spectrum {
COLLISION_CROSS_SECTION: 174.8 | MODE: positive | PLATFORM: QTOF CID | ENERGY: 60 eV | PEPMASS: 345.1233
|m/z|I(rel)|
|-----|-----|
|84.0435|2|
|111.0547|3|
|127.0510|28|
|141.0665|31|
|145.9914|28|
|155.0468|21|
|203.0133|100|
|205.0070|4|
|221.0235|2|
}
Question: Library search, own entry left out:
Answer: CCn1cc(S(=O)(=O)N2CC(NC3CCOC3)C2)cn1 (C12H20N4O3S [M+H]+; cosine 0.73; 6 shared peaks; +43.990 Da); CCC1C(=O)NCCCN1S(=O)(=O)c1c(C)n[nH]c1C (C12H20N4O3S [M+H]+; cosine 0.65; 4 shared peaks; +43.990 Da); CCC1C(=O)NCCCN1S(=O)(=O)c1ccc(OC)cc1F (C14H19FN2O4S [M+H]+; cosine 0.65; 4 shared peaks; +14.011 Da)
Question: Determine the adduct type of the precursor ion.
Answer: [M+H]+
Question: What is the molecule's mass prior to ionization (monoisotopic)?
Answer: 344.1154
Question: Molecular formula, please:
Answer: C13H20N4O5S
Question: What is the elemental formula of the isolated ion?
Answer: C13H21N4O5S+
Question: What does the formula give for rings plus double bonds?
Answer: 6
Question: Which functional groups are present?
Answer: amide; sulfonamide; pyrimidine
Question: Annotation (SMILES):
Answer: Cn1cc(S(=O)(=O)N(CC(N)=O)C2CCCC2)c(=O)n(C)c1=O
